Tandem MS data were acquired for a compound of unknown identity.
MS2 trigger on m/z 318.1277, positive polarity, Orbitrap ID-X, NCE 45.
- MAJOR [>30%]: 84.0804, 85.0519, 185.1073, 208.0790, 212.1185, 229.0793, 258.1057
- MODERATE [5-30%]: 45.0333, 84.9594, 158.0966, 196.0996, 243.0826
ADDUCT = [M+H]+
NEUTRAL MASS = 317.1198
PRECURSOR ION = C16H20N3O2S+
FRAGMENTS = 258.1057 C14H16N3S+, 229.0793 C13H13N2S+, 185.1073 C12H13N2+
FORMULA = C16H19N3O2S
RDBE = 9
GROUPS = amide, methoxy, thioether, benzene ring, pyrazole
SMILES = Cc1ccc(-n2nc3c(c2NC(=O)COC)CSC3)c(C)c1
